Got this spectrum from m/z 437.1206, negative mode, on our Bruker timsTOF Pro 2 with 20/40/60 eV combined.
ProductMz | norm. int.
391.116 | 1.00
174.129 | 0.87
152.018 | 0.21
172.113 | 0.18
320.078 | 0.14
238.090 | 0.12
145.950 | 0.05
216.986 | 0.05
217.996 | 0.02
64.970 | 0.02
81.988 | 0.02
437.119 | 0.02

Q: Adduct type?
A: [M+HCOO]-
Q: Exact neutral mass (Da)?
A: 392.1228
Q: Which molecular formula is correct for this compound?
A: C19H24N2O3S2
Q: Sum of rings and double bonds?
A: 9
Q: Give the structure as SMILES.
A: CC(=O)NCc1ccc(S(=O)(=O)N2CCc3cc(C(C)(C)C)ccc32)s1
